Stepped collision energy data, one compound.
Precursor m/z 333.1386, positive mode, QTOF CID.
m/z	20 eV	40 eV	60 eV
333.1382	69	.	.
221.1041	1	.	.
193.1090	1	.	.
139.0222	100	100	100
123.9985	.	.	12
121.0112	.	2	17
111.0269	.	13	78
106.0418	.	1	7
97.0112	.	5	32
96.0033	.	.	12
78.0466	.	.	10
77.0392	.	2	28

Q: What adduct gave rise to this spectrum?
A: [M+H]+
Q: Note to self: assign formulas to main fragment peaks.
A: 139.0222 C7H7OS+, 121.0112 C7H5S+, 111.0269 C6H7S+, 97.0112 C5H5S+, 96.0033 C5H4S+
Q: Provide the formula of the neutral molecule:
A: C16H20N4O2S
Q: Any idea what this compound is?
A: 2-[4-(3-ethylthiophene-2-carbonyl)piperazin-1-yl]-4-methoxypyrimidine
Q: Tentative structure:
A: CCc1ccsc1C(=O)N1CCN(c2nccc(OC)n2)CC1
